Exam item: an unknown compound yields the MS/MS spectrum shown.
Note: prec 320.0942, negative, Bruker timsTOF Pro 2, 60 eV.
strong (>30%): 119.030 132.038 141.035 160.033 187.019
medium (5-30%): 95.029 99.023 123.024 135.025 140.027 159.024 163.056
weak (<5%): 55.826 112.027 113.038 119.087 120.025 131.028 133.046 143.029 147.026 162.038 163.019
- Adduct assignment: [M-H]-
- Formula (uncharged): C16H16FNO5
- 2D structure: COCCC(NC(=O)c1ccc(-c2ccc(F)cc2)o1)C(=O)O
